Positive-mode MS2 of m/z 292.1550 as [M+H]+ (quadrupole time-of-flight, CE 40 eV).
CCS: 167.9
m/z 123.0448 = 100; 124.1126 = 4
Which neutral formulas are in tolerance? C16H21NO4 (+2.3 ppm), C17H17N5 (-2.3 ppm), C17H22FNS (+7.0 ppm), C13H25NO4S (-9.3 ppm); 17 CHNOPSFCl formulas within 10 ppm. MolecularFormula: C16H21NO4. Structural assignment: C1CCCC2C1CC(C(=O)O)N2C(=O)c1cc(C)c(C)o1.
